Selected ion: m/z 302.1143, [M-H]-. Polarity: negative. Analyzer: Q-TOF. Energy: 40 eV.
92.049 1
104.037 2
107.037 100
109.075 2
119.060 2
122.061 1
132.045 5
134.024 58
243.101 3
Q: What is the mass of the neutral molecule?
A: 303.1219
Q: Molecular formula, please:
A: C15H17N3O4
Q: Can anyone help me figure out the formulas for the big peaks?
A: 134.024 C7H4NO2-; 132.045 C8H6NO-
Q: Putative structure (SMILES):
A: COc1cc(C(=O)O)ccc1NC(=O)CCc1cnn(C)c1
